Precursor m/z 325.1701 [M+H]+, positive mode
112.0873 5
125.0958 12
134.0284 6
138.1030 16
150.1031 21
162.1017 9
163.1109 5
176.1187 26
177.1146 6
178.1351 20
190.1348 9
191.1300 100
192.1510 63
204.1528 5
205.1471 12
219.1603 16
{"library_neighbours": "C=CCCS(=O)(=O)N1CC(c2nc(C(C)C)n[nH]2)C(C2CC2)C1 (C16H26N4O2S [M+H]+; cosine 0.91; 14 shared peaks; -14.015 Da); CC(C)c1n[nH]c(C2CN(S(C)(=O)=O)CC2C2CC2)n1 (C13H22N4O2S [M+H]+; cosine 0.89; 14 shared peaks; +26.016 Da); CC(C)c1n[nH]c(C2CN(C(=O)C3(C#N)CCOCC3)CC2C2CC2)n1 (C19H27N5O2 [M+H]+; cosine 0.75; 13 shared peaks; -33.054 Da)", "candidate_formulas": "C15H21F5N2 (+1.0 ppm), C10H19F3N8O (-1.8 ppm), C15H24N4O2S (+2.5 ppm), C15H21FN4O3 (+9.4 ppm); 32 CHNOPSFCl formulas within 10 ppm", "formula": "C15H24N4O2S", "fragments": "219.1603 C12H19N4+, 192.1510 C11H18N3+, 191.1300 C10H15N4+, 190.1348 C11H16N3+, 178.1351 C10H16N3+, 176.1187 C10H14N3+, 150.1031 C8H12N3+, 138.1030 C7H12N3+", "smiles": "CC(C)c1n[nH]c(C2CN(S(=O)(=O)C3CC3)CC2C2CC2)n1", "name": "5-[(3R,4R)-1-(cyclopropanesulfonyl)-4-cyclopropylpyrrolidin-3-yl]-3-(propan-2-yl)-1H-1,2,4-triazole", "instrument": "Bruker timsTOF Pro 2", "collision_energy": "40 eV"}
